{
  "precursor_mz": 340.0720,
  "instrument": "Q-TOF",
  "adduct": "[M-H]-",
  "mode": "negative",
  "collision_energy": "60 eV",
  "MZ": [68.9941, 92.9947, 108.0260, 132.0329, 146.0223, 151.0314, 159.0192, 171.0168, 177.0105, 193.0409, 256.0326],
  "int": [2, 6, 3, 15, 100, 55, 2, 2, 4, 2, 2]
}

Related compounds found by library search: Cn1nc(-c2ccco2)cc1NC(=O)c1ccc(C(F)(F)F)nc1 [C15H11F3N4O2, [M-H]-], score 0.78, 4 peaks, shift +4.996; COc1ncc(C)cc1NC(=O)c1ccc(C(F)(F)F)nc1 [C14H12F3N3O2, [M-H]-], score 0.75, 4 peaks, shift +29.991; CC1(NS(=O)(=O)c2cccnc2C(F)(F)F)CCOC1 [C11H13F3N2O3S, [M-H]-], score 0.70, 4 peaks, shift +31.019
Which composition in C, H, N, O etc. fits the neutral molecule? C15H11F4N3O2
In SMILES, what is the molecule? CC(=O)Nc1ccc(F)c(NC(=O)c2cccnc2C(F)(F)F)c1
Any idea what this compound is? N-(5-acetamido-2-fluorophenyl)-2-(trifluoromethyl)pyridine-3-carboxamide
